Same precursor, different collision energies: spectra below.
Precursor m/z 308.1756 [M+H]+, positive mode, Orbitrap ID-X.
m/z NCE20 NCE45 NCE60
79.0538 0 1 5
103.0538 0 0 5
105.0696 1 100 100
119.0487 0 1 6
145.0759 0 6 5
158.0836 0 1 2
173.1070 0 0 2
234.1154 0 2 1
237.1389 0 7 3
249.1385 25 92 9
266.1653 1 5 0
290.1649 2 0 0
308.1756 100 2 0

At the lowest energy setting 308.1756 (C19H22N3O+) is the base peak; at the highest, 105.0696 (C8H9+) is.
For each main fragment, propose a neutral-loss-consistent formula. 249.1385 C17H17N2+, 105.0696 C8H9+. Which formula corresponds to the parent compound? C19H21N3O. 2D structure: CC(=O)NCCc1nc2ccccc2n1CCc1ccccc1.
